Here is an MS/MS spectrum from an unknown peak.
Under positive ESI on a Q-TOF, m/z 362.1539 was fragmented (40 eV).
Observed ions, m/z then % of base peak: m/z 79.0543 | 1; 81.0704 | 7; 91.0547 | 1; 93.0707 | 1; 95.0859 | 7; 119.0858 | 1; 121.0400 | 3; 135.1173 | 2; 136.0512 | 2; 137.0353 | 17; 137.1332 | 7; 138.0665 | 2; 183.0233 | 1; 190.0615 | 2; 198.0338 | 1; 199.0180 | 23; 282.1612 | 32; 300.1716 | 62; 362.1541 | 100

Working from [M+H]+: M = 362.1539 - 1.0073 = 361.1466 Da.
We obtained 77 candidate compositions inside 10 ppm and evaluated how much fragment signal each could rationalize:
C11H23N9OS2 -0.2 ppm, 70%
C13H26F3N3OS2 -0.9 ppm, 80%
C15H24FN3O4S -1.5 ppm, 98%
C18H23N3O3S +1.7 ppm, 99%
C14H27F3NO2PS +3.9 ppm, 70%
Parsimony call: C18H23N3O3S (+1.7 ppm, RDBE 9) beats C15H24FN3O4S, which covers the fragments equally but needs more heteroatom kinds.
How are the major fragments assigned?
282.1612 C17H20N3O+, loss of CH4O2S
137.1332 C10H17+, loss of C8H7N3O3S
121.0400 C6H5N2O+, loss of C12H19NO2S
95.0859 C7H11+, loss of C11H13N3O3S
81.0704 C6H9+, loss of C12H15N3O3S
Annotation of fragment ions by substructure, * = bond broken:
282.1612 *c1cc(-c2noc(C3CCC4CCCCC4C3)n2)ccn1
137.1332 *C1CCC2CCCCC2C1
81.0704 *C1CCCCC1*
Record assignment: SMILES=CS(=O)(=O)c1cc(-c2noc(C3CCC4CCCCC4C3)n2)ccn1; formula=C18H23N3O3S
